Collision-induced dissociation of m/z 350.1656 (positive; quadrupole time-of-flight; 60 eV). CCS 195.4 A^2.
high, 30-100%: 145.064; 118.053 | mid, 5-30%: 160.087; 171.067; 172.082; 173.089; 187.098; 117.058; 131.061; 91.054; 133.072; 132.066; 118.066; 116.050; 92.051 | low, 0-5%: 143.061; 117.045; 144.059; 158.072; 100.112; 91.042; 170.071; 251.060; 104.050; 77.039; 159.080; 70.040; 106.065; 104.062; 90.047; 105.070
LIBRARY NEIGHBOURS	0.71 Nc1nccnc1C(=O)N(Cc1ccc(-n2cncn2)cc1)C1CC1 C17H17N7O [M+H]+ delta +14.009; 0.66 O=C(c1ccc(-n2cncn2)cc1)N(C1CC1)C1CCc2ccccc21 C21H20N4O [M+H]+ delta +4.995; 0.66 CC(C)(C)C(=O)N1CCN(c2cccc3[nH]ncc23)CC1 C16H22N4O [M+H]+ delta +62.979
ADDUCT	[M+H]+
NEUTRAL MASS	349.1572
FORMULA	C16H23N5O2S
FRAGMENTS	187.098 C10H11N4+; 171.067 C9H7N4+; 160.087 C9H10N3+
GROUPS	sulfonamide, benzene ring
NAME	N-{1-[4-(1H-1,2,4-triazol-1-yl)phenyl]ethyl}azepane-1-sulfonamide
SMILES	CC(NS(=O)(=O)N1CCCCCC1)c1ccc(-n2cncn2)cc1
